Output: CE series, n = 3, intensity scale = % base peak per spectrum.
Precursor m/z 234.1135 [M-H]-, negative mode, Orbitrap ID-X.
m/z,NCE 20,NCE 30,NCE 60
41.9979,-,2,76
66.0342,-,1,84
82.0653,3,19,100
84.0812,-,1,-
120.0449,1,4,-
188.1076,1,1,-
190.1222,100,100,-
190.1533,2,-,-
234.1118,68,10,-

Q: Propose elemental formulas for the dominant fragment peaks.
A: 41.9979 CNO-
Q: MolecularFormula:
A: C13H17NO3
Q: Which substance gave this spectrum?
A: Benzoyl-dl-leucine
Q: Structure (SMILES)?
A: c1cccc(C(=O)NC(CC(C)C)C(=O)O)c1
